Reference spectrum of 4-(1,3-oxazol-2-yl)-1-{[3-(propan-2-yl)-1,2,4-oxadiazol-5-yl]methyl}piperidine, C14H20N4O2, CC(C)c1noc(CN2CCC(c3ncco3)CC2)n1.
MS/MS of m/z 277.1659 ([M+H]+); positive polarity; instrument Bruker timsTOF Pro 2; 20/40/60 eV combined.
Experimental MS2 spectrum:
m/z: 94.066; 96.081; 122.060; 165.103
RA: 5; 25; 37; 100
ion: C6H8N+; C6H10N+; C7H8NO+; C9H13N2O+
CCS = 164.3
